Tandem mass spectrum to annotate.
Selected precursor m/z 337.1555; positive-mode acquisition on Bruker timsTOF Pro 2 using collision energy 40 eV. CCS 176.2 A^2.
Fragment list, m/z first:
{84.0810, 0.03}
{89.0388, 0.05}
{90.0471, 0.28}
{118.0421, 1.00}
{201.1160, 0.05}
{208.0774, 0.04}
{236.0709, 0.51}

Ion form [M+H]+; neutral M computed as 337.1555 - 1.0073 = 336.1482.
Filtering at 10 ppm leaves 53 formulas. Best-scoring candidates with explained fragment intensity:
C20H20N2O3 +2.5 ppm, 100%
C15H21ClN6O +5.0 ppm, 98%
C14H21N6O2P +5.5 ppm, 98%
C15H20F4N2O2 +6.3 ppm, 95%
C13H17FN8O2 +7.1 ppm, 100%
Coverage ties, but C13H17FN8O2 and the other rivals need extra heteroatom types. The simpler C20H20N2O3 is right (+2.5 ppm; RDBE 12).
The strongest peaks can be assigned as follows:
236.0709 C15H10NO2+, loss of C5H11NO
208.0774 C14H10NO+, loss of C6H11NO2
201.1160 C13H15NO+, loss of C7H6NO2
118.0421 C8H6O+, loss of C12H15N2O2
90.0471 C7H6+, loss of C13H15N2O3
89.0388 C7H5+, loss of C13H16N2O3
Match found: C20H20N2O3 / c1(COc2cccc(C#N)c2)cccc(C(=O)N2CCCC(O)C2)c1
